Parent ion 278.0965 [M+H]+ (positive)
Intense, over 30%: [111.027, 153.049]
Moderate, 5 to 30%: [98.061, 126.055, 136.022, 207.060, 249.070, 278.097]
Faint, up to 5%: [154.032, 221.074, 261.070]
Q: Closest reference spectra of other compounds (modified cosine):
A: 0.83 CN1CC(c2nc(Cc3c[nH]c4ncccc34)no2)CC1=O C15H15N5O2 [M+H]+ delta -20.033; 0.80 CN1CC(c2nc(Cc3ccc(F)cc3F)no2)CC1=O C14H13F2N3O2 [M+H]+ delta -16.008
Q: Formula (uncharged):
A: C13H15N3O2S
Q: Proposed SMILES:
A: Cc1ccc(Cc2noc(C3CCC(=O)NC3)n2)s1
Q: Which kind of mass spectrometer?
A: Bruker timsTOF Pro 2
Q: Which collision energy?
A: 20 eV
Q: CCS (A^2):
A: 160.2
